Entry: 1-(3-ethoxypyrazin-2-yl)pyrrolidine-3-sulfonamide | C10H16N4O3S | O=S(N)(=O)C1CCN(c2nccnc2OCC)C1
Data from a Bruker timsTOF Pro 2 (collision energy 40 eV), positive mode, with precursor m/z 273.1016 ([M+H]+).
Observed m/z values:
Mass	intensity
97.0400	10.1
119.0608	10.1
135.0559	12.6
136.0520	9.6
147.0559	18.4
149.0591	11.1
152.0825	11.7
164.0824	100.0
CCS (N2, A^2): 158.1
